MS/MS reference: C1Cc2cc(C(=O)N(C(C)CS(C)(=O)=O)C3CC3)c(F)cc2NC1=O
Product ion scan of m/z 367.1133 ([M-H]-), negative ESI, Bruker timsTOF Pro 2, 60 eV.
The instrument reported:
78.9861	100
63.9629	85
163.0437	65
164.0521	36
144.0457	12
162.0357	10
183.0554	7
177.0583	6
190.0657	5
93.0012	3
204.0827	3
247.0848	3
162.0420	2
177.0628	2
189.0473	2
Collision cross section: 187.9
